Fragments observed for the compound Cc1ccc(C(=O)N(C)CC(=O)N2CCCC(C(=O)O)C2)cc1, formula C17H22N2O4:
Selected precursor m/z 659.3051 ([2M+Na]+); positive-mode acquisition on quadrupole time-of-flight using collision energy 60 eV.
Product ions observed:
dominant (>30%): 341.148 [C17H22N2NaO4+] | intermediate (5-30%): 212.069 [C11H11NNaO2+] | minor (<5%): 230.081, 190.087 [C11H12NO2+], 119.049 [C8H7O+]
CCS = 250.9
